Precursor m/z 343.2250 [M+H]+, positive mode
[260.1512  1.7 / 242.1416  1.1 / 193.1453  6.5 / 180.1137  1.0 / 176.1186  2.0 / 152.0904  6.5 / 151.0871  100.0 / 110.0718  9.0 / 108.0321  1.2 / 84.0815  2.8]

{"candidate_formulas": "C10H28ClFN10 (+1.8 ppm), C18H26N6O (+2.7 ppm), C10H30N8O3S (+4.6 ppm), C14H32ClFN4O2 (-6.0 ppm); 25 CHNOPSFCl formulas within 10 ppm", "formula": "C18H26N6O", "rdbe": "9", "smiles": "N1(C(=O)c2cc(CC(C)C)n[nH]2)CCC(Nc2ccc(C)nn2)CC1", "name": "6-methyl-N-{1-[3-(2-methylpropyl)-1H-pyrazole-5-carbonyl]piperidin-4-yl}pyridazin-3-amine", "instrument": "Bruker timsTOF Pro 2", "collision_energy": "40 eV", "ccs": "184.8"}
